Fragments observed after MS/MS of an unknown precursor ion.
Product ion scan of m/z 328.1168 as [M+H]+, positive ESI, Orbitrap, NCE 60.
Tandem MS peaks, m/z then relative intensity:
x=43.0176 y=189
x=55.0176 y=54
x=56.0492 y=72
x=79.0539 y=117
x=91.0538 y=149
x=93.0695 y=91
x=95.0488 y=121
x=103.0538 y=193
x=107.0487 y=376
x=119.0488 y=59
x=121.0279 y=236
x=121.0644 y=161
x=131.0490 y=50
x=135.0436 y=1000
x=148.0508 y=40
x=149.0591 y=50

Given [M+H]+, one obtains M = 328.1168 - 1.0073 = 327.1095 Da.
With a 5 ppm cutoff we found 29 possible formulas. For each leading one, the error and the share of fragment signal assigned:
C12H18N5O4P -0.4 ppm, 100%
C18H17NO5 -3.5 ppm, 100%
C14H13N7O3 +4.7 ppm, 100%
Coverage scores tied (C18H17NO5, C14H13N7O3); formula set to C18H17NO5 (-3.5 ppm, RDBE 11).
Key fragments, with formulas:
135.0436 C8H7O2+, loss of C10H11NO3
121.0279 C7H5O2+, loss of C11H13NO3
107.0487 C7H7O+, loss of C11H11NO4
103.0538 C8H7+, loss of C10H11NO5
43.0176 C2H3O+, loss of C16H15NO4
We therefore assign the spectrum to O=C(NCC1COc2ccccc2O1)C1COc2ccccc2O1, a compound of formula C18H17NO5.
